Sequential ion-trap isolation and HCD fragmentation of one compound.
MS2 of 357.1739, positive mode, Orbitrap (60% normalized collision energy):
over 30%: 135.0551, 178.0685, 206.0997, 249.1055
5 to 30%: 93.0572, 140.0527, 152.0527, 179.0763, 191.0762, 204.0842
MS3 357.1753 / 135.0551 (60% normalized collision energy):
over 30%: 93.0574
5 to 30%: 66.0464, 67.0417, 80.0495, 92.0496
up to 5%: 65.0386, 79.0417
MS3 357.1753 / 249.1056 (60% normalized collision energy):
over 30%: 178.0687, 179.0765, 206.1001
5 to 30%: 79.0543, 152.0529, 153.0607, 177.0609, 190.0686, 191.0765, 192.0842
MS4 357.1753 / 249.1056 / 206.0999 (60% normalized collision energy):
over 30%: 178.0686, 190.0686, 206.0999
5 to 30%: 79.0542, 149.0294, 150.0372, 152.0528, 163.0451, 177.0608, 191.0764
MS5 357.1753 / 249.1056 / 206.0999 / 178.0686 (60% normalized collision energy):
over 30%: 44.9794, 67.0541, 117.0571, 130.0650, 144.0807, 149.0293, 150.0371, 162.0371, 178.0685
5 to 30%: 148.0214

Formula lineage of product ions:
C19H25N4OS+, minus C12H18N2S gives C7H7N2O+
C19H25N4OS+, minus C6H8N2 gives C13H17N2OS+, minus CHNO gives C12H16NS+, minus C2H4 gives C10H12NS+
Adduct	[M+H]+
Formula	C19H24N4OS
Smiles	c12nc(C3CCN(C(=O)NCc4ccncc4)CC3)sc1CCCC2
